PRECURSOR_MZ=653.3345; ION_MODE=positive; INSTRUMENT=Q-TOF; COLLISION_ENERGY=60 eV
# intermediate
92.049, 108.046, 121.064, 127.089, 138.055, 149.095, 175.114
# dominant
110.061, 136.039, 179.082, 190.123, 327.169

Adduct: [2M+H]+
Neutral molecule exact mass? 326.1630
Formula: C19H22N2O3
Report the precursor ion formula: C38H45N4O6+
What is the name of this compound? 4-(6-methoxy-1,3-dimethyl-1,2,3,4-tetrahydroisoquinoline-2-carbonyl)-6-methylpyridin-2-ol
Propose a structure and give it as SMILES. COc1ccc2c(c1)CC(C)N(C(=O)c1cc(C)nc(O)c1)C2C
